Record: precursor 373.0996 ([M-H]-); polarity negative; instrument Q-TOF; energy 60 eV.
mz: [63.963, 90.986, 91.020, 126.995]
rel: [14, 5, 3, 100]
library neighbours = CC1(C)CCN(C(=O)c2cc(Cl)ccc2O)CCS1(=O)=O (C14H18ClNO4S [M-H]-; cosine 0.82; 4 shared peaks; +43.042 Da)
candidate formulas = C16H23ClN2O4S (+0.5 ppm), C14H19FN4O5S (+2.3 ppm), C11H17F3N4O7 (+5.2 ppm); 140 CHNOPSFCl formulas within 10 ppm
formula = C16H23ClN2O4S
fragments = 126.995 C6H4ClO-, 90.986 C2H3O2S-, 63.963 O2S-
groups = sulfone; urea; benzene ring; aryl chloride
smiles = c1(Cl)ccc(OC(C)CNC(=O)N2CCS(=O)(=O)CCC2C)cc1
